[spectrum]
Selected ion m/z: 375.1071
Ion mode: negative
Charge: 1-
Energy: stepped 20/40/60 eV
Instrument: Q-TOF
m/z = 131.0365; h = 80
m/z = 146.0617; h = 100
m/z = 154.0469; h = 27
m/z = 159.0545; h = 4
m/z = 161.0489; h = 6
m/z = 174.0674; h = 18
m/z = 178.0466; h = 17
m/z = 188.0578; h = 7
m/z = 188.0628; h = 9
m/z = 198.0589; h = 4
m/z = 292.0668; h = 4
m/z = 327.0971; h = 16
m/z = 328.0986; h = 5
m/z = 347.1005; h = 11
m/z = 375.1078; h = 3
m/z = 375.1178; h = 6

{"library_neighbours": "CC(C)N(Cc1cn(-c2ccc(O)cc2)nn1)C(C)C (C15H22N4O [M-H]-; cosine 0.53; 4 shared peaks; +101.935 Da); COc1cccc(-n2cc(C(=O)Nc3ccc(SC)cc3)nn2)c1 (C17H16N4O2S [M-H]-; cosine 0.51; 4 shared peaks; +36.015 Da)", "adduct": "[M-H]-", "formula": "C18H15F3N4O2", "fragments": "174.0674 C9H8N3O-; 159.0545 C9H7N2O-; 154.0469 C8H6F2N-", "smiles": "COc1cccc(-n2cc(C(=O)NCC(F)(F)c3cccc(F)c3)nn2)c1"}
